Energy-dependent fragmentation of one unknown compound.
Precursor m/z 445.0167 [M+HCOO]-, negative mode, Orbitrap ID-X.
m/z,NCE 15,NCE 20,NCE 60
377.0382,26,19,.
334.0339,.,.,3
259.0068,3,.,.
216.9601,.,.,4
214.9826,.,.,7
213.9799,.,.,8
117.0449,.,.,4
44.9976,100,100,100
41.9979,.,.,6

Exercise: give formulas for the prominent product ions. 44.9976 CHO2-
Top-ranked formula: C16H18BrClN2O3
Compound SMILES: CCOC(=O)c1nc(Br)n(C(C)C)c1C(O)c1ccc(Cl)cc1
